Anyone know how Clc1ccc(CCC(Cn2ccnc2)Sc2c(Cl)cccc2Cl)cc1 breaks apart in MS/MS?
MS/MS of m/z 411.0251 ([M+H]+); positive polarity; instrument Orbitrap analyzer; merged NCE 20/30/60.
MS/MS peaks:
[165.0466, 100] <C10H10Cl+>; [130.0776, 43] <C10H10+>; [129.0698, 17] <C10H9+>; [125.0151, 15] <C7H6Cl+>; [128.0620, 2] <C10H8+>
